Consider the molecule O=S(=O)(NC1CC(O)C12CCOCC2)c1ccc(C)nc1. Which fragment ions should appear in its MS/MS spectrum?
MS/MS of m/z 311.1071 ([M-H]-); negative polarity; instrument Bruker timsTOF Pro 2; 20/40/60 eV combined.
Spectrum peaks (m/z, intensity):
**ABUNDANT** 311.1078 [C14H19N2O4S-],156.0130 [C6H6NO2S-],92.0513 [C6H6N-],293.0974 [C14H17N2O3S-]
**LESS ABUNDANT** 171.0236 [C6H7N2O2S-],197.0393 [C8H9N2O2S-],267.0800 [C12H15N2O3S-]
**LOW ABUNDANCE** 263.0853 [C13H15N2O2S-],107.0617
CCS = 171.7
